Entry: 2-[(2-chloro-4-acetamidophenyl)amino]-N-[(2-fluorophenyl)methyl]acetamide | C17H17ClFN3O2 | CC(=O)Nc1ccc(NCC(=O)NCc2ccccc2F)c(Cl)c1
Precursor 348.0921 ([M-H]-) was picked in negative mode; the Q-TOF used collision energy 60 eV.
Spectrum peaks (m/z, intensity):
peak 75.023 5 (C6H3-);
peak 75.026 2;
peak 95.031 19 (C6H4F-);
peak 104.038 3 (C6H4N2-);
peak 117.045 3 (C7H5N2-);
peak 117.049 3;
peak 119.061 18 (C7H7N2-);
peak 161.073 3;
peak 167.002 100 (C7H4ClN2O-);
peak 182.023 2;
peak 183.033 3 (C8H8ClN2O-)
CCS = 175.3
